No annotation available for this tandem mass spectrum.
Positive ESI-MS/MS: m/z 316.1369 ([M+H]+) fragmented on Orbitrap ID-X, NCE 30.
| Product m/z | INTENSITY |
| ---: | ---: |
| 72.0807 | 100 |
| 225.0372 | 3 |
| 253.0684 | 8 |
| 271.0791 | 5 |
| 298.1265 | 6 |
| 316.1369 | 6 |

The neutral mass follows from [M+H]+ as 316.1369 - 1.0073 = 315.1296 Da.
17 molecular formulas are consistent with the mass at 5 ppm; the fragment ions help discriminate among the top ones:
C10H23ClFN5OS +0.1 ppm, 100%
C9H23FN5O2PS +0.7 ppm, 100%
C18H21NO2S +1.0 ppm, 100%
C8H19F2N7O2S +2.3 ppm, 100%
Parsimony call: C18H21NO2S (+1.0 ppm, RDBE 9) beats C8H19F2N7O2S, which covers the fragments equally but needs more heteroatom kinds.
Fragment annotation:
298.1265 C18H20NOS+, loss of water (H2O)
271.0791 C16H15O2S+, loss of dimethylamine or ethylamine (C2H7N)
253.0684 C16H13OS+, loss of C2H9NO
72.0807 C4H10N+, loss of C14H12O2S
For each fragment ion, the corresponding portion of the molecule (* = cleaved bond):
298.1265 *C1Cc2ccccc2Sc2c(OCCN(C)C)cccc21
271.0791 *CCOc1cccc2c1Sc1ccccc1CC2O
253.0684 *CCOc1cccc2c1Sc1ccccc1CC2*
72.0807 *CCN(C)C
Everything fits 6-[2-(dimethylamino)ethoxy]-10,11-dihydrodibenzo[b,f]thiepin-10-ol, C18H21NO2S, SMILES CN(C)CCOc1cccc2c1Sc1ccccc1CC2O.
